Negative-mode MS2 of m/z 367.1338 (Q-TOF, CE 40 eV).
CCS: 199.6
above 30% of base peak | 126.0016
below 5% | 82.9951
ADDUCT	[M+HCOO]-
CANDIDATE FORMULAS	C10H21F3N2O6 (+1.3 ppm), C16H22N2O3S (+1.5 ppm), C18H23ClO3 (+6.3 ppm), C15H25Cl2FN2 (-7.1 ppm), C11H20F2N6OS (-9.7 ppm); 45 CHNOPSFCl formulas within 10 ppm
FORMULA	C16H22N2O3S
NAME	N2-{3-ethoxyspiro[3.4]octan-1-yl}thiophene-2,4-dicarboxamide
SMILES	CCOC1CC(NC(=O)c2cc(C(N)=O)cs2)C12CCCC2
